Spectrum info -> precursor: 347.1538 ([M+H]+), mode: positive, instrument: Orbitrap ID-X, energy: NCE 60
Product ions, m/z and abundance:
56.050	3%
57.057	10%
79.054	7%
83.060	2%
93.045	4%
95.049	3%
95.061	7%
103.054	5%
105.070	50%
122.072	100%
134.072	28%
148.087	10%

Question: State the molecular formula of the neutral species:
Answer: C17H22N4O2S
Question: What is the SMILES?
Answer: Cc1ccc(N2CC(N(C)S(=O)(=O)CCc3ccccc3)C2)nn1
